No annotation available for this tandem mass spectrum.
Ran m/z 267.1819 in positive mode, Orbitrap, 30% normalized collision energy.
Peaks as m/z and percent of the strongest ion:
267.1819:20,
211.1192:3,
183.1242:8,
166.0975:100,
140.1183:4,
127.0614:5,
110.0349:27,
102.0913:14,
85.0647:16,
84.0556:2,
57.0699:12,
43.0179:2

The [M+H]+ assignment implies a neutral mass of 267.1819 - 1.0073 = 266.1746 Da.
4 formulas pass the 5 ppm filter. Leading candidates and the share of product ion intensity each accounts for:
C13H22N4O2 +1.3 ppm, 100%
C10H23FN4O3 -3.0 ppm, 23%
C8H23ClN8 +4.5 ppm, 72%
C11H27N2O3P -4.9 ppm, 23%
Flag: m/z 85.0647 has no C8H23ClN8-derived formula; C13H22N4O2 gives C5H9O+.
Fragments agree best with C13H22N4O2, which has 5 rings plus double bonds and a +1.3 ppm error.
Sub-formulas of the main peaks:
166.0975 C8H12N3O+, loss of C5H11NO
110.0349 C4H4N3O+, loss of C9H19NO
102.0913 C5H12NO+, loss of C8H11N3O
85.0647 C5H9O+, loss of C8H14N4O
57.0699 C4H9+, loss of C9H14N4O2; butyl cation
The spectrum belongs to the C13H22N4O2 compound O1CCC(C)(NC(=O)Nc2cnn(CC(C)C)c2)C1.
